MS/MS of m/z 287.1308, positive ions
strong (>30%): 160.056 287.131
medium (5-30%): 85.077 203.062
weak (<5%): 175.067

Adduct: [M+H]+
Neutral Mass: 286.1230
Candidate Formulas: C15H15FN4O (+1.9 ppm), C18H14N4 (+5.9 ppm), C10H22O9 (-10.0 ppm); 31 CHNOPSFCl formulas within 10 ppm
Formula: C15H15FN4O
Smiles: c1(NCc2cc(F)cc3cccnc23)nnc(CCC)o1
Instrument: Bruker timsTOF Pro 2
Collision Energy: 20 eV
Ccs: 164.6
